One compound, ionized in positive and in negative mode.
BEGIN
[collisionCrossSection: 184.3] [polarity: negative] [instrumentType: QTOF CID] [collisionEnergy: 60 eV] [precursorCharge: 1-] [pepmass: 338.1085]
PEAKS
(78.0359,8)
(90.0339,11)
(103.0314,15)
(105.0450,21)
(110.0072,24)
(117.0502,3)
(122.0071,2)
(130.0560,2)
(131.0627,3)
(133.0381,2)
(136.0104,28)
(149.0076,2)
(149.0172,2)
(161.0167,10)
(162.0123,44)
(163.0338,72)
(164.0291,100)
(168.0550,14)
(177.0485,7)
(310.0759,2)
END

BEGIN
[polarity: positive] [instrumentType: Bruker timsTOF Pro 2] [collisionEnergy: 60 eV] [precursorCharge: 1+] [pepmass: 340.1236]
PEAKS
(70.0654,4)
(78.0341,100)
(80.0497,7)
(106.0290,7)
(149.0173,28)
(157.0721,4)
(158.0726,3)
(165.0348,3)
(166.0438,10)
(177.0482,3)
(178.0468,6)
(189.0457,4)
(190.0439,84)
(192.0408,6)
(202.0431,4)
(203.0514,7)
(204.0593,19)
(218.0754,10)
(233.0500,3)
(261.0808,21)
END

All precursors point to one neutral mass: 339.1158 from 338.1085 as [M-H]-, 339.1163 from 340.1236 as [M+H]+.
Neutral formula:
C17H17N5OS
What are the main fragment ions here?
from the [M-H]- precursor, 164.0291 C7H6N3S-, 163.0338 C8H7N2S-, 162.0123 C7H4N3S-, 136.0104 C6H4N2S-, 105.0450 C6H5N2-
Deduced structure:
c1(NC2CCN(C(=O)c3ccccn3)C2)ncnc2sc(C)cc12
